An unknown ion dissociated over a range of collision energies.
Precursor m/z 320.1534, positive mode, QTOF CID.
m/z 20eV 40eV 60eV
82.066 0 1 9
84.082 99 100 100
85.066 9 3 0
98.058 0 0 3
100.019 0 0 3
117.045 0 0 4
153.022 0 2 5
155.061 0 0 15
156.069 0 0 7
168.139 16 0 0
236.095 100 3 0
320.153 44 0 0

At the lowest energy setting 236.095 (C12H15ClN3+) is the base peak; at the highest, 84.082 (C5H10N+) is.
What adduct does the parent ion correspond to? [M+H]+
Write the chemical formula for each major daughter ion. 236.095 C12H15ClN3+, 168.139 C10H18NO+, 155.061 C10H7N2+, 84.082 C5H10N+
What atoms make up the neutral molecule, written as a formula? C17H22ClN3O
Assigned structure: CC(C)CC(=O)N1CCC(Nc2ccc(C#N)c(Cl)c2)CC1
